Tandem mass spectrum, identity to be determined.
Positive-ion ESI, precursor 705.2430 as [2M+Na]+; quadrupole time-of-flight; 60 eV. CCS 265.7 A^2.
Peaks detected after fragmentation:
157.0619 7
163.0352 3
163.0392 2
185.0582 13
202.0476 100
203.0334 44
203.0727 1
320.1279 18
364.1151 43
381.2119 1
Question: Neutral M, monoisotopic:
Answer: 341.1263
Question: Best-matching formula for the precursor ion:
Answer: C38H38N2NaO10+
Question: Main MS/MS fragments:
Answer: 364.1151 C19H19NNaO5+, 203.0334 C11H7O4+, 202.0476 C9H9NNaO3+
Question: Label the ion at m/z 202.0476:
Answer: C9H9NNaO3+
Question: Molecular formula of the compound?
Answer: C19H19NO5
Question: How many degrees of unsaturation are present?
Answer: 11
Question: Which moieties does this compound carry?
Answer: carboxylic acid, amide, benzene ring
Question: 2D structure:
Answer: Cc1cc(C)cc(C(NC(=O)c2cccc3c2OCCO3)C(=O)O)c1
Question: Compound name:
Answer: 2-[(2,3-dihydro-1,4-benzodioxin-5-yl)formamido]-2-(3,5-dimethylphenyl)acetic acid
